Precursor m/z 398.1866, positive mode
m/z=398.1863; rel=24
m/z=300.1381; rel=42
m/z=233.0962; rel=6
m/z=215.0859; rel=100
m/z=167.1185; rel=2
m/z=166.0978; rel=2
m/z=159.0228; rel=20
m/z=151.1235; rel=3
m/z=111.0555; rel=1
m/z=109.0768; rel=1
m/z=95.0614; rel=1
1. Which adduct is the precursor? [M+H]+
2. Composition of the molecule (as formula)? C17H27N5O4S
3. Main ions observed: 300.1381 C13H22N3O3S+, 151.1235 C9H15N2+
4. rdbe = 7
5. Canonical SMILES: CCc1noc(C2CC(O)CN2S(=O)(=O)c2c(C)nn(CC(C)C)c2C)n1
6. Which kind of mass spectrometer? Bruker timsTOF Pro 2
7. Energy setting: stepped 20/40/60 eV
8. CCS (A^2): 187.8
